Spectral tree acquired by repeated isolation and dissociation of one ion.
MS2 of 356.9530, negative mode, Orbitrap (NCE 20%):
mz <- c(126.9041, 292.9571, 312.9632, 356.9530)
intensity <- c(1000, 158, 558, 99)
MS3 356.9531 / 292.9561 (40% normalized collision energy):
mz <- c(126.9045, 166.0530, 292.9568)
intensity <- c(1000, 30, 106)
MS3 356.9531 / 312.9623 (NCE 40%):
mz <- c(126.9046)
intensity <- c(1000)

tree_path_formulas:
C12H7FIN2O2-, minus CHFO2 gives C11H6IN2-
C12H7FIN2O2-, minus CO2 gives C11H7FIN2-
ADDUCT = [M-H]-
FORMULA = C12H8FIN2O2
SMILES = O=C(O)c1ccncc1Nc1ccc(I)cc1F
